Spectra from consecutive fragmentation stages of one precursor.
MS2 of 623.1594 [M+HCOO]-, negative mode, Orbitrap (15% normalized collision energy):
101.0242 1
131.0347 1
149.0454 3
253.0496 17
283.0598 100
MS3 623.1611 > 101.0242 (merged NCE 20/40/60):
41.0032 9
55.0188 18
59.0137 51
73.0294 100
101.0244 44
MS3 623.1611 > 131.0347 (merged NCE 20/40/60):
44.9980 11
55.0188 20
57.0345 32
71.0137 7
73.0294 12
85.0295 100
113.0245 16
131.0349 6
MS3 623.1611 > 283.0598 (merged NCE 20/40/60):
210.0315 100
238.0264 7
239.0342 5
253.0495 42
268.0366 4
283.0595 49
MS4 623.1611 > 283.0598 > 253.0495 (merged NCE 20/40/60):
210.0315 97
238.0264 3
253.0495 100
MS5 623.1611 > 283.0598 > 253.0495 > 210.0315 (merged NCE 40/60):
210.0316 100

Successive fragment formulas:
C28H31O16- -(C24H26O13)-> C4H5O3-
C28H31O16- -(C23H24O12)-> C5H7O4-
C28H31O16- -(C12H20O11)-> C16H11O5- -(CH2O)-> C15H9O4- -(C2H3O)-> C13H6O3-
1. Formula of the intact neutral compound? C27H30O14
2. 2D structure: COc1c(CO)c(OC2OC(COC3OCC(O)C(O)C3O)C(O)C(O)C2O)cc2c1C(=O)c1ccccc1C2=O
3. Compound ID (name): damnacanthol-3-O-beta-primeveroside
4. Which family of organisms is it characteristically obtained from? Rubiaceae
